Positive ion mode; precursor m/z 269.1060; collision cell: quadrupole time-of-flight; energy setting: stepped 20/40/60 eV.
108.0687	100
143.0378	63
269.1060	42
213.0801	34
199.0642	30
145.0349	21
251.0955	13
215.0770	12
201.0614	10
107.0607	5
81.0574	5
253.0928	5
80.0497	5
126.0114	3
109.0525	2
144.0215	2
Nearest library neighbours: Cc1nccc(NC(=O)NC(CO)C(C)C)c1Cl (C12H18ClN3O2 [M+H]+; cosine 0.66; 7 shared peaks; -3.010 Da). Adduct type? [M+H]+. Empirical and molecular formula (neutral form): C13H17ClN2O2. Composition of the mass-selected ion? C13H18ClN2O2+. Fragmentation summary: 213.0801 C10H14ClN2O+; 199.0642 C9H12ClN2O+; 143.0378 C6H8ClN2+. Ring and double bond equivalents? 6. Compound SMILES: CCCC(=O)Nc1ccc(Cl)c(NC(=O)CC)c1.
